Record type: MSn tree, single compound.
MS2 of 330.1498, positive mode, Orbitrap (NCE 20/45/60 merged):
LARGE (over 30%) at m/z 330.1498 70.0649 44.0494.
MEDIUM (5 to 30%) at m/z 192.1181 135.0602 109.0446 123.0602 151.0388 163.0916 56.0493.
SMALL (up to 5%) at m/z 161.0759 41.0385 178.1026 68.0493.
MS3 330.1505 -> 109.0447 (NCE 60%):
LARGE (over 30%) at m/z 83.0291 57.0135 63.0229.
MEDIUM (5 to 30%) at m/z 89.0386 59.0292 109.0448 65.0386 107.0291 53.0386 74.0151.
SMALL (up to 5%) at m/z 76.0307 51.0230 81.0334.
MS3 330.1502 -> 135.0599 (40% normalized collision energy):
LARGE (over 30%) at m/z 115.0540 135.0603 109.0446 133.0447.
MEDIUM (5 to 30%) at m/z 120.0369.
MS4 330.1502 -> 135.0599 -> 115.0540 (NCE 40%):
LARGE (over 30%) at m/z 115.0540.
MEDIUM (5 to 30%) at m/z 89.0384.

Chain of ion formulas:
C19H21FNO3+ -(C12H15NO3)-> C7H6F+
C19H21FNO3+ -(C10H13NO3)-> C9H8F+ -(FH)-> C9H7+
Question: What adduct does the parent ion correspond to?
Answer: [M+H]+
Question: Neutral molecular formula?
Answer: C19H20FNO3
Question: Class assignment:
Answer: Organoheterocyclic compounds > Piperidines > Phenylpiperidines
Question: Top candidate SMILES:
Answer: Fc1ccc(C2CCNCC2COc2ccc3c(c2)OCO3)cc1
Question: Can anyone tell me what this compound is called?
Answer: paroxetine
